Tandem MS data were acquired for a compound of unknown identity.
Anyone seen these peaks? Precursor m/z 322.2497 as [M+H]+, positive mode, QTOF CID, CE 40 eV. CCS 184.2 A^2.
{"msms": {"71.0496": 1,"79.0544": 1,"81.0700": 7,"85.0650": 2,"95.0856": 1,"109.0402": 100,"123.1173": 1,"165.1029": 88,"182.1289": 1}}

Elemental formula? C18H31N3O2. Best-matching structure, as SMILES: CCC(C)n1nc(C(=O)NCC2CCCOC2C(C)C)cc1C. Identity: 1-(butan-2-yl)-5-methyl-N-{[2-(propan-2-yl)oxan-3-yl]methyl}-1H-pyrazole-3-carboxamide.
